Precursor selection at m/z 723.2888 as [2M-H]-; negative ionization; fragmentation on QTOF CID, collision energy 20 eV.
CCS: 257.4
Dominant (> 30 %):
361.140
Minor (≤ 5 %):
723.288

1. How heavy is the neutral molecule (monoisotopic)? 362.1478
2. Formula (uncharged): C18H22N2O6
